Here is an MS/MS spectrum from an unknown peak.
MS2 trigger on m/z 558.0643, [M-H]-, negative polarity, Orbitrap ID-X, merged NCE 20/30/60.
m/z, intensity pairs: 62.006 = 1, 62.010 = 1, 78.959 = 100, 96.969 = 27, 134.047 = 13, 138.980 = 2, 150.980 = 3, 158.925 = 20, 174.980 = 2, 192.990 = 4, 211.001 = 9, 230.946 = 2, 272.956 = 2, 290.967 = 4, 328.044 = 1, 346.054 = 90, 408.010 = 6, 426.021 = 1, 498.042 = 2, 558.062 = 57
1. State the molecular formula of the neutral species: C15H23N5O14P2
2. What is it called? Adenosine 5'-diphosphoribose
3. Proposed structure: Nc1ncnc2c1ncn2C1OC(COP(=O)(O)OP(=O)(O)OCC(O)C(O)C(O)C=O)C(O)C1O
4. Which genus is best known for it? Phaseolus
